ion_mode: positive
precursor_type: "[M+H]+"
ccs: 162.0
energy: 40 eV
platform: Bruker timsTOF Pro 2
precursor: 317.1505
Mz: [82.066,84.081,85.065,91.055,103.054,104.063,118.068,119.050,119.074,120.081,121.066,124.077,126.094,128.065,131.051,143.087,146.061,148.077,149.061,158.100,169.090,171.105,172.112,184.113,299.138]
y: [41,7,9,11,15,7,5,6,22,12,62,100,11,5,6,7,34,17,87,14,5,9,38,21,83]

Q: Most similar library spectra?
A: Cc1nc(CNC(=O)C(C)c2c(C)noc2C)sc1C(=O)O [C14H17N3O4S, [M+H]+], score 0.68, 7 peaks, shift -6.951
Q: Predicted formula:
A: C17H20N2O4
Q: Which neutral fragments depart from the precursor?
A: H2O (water) to 299.138
Q: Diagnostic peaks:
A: 91.055 = benzyl/tropylium
Q: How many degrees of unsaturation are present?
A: 9
Q: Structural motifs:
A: carboxylic acid; amide; benzene ring
Q: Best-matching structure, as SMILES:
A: Cc1cc(CNC(=O)C(C)c2c(C)noc2C)ccc1C(=O)O
